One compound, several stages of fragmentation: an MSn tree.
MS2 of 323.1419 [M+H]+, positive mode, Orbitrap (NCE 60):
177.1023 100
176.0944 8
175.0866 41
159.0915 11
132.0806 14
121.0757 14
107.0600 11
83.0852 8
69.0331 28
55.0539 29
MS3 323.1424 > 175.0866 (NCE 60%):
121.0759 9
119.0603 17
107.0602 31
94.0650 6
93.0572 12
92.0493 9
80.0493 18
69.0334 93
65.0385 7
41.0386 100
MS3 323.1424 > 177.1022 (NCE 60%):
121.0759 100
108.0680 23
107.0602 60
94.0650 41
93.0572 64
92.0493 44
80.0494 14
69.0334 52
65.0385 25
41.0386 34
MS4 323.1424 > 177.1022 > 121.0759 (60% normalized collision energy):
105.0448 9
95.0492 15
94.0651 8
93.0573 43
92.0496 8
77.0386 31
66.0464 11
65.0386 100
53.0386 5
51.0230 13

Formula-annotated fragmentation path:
C16H23N2O3S+ -(C6H12O2S)-> C10H11N2O+
C16H23N2O3S+ -(C6H10O2S)-> C10H13N2O+ -(C3H4O)-> C7H9N2+
1. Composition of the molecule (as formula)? C16H22N2O3S
2. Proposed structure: O=C1CCCN1c1ccc(NS(=O)(=O)C2CCCCC2)cc1
3. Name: N-[4-(2-oxopyrrolidin-1-yl)phenyl]cyclohexanesulfonamide
